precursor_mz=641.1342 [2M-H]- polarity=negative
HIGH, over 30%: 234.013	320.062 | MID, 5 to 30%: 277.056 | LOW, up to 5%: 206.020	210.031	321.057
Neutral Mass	321.0696
Formula	C13H12FN5O2S
Smiles	O=C(CSc1nnc(-c2ccccc2F)[nH]1)N1CCNC1=O
Instrument	Bruker timsTOF Pro 2
Collision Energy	40 eV
